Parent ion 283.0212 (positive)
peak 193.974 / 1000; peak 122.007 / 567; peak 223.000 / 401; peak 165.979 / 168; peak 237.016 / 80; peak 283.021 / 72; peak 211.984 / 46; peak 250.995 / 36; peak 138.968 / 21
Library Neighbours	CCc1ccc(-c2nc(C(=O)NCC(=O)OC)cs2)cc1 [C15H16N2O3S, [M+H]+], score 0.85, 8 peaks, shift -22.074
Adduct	[M+H]+
Formula	C11H10N2O3S2
Fragments	223.000 C9H7N2OS2+, 193.974 C8H4NOS2+, 165.979 C7H4NS2+
Smiles	COC(=O)CNC(=O)c1csc(-c2cccs2)n1
Instrument	Bruker timsTOF Pro 2
Collision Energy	20/40/60 eV combined
Ccs	161.6
